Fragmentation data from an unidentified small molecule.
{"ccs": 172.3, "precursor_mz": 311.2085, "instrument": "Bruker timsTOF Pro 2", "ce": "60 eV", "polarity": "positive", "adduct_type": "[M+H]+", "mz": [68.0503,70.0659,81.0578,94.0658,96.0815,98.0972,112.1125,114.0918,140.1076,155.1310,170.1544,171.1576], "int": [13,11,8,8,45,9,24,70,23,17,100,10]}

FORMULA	C15H26N4O3
SMILES	C1C(C)OC(C)CN1C(C(=O)N(C)Cc1ncon1)C(C)C
